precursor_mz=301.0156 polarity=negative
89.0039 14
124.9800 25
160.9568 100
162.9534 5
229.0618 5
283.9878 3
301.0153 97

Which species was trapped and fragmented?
[M-H]-
Formula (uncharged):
C12H12Cl2N2O3
Translate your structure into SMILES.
NC(=O)CC1CN(C(=O)c2c(O)cc(Cl)cc2Cl)C1
Which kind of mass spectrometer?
Bruker timsTOF Pro 2
Which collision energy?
20/40/60 eV combined
CCS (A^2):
161.7
